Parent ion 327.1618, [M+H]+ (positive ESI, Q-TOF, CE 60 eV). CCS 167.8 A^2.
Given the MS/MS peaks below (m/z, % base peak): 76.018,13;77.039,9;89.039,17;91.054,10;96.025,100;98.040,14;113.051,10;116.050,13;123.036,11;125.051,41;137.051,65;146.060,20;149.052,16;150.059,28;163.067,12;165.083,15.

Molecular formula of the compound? C18H19FN4O. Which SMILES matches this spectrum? COc1cc(CNC2CCN(c3ncccc3F)C2)ccc1C#N.
